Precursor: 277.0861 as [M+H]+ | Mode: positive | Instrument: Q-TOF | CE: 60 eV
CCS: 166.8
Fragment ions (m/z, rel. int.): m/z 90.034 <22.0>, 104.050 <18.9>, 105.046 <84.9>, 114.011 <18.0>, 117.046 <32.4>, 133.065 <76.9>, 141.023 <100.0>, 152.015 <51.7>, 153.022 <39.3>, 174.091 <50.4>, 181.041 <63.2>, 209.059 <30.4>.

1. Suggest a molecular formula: C13H13ClN4O
2. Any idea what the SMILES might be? Cc1nc(-c2ccc(NC(=O)C3CC3)cc2Cl)n[nH]1
3. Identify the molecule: N-[3-chloro-4-(5-methyl-1H-1,2,4-triazol-3-yl)phenyl]cyclopropanecarboxamide
